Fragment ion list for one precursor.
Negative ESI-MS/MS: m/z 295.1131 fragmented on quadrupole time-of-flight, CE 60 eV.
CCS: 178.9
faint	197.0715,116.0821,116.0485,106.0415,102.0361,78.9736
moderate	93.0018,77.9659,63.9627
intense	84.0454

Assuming [M-H]-, subtracting the adduct gives 295.1131 + 1.0073 = 296.1204 Da for the neutral.
33 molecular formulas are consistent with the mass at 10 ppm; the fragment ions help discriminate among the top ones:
C11H21FN2O4S -0.8 ppm, 95%
C14H20N2O3S +3.1 ppm, 95%
C8H21N6O2PS +6.6 ppm, 98%
C11H24N2O3S2 -8.3 ppm, 92%
Result: C14H20N2O3S (+3.1 ppm, RDBE 6). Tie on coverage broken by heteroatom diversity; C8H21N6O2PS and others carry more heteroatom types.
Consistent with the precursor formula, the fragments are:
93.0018 C2H5O2S-, loss of C12H14N2O
84.0454 C4H6NO-, loss of C10H13NO2S
77.9659 NO2S-, loss of C14H19NO
63.9627 O2S-, loss of C14H19N2O
Here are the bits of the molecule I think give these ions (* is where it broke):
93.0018 *S(=O)(=O)CC
84.0454 *N1CCCC1=O
77.9659 *NS(*)(=O)=O
Assigned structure CCS(=O)(=O)NCc1ccc(CN2CCCC2=O)cc1; molecular formula C14H20N2O3S.
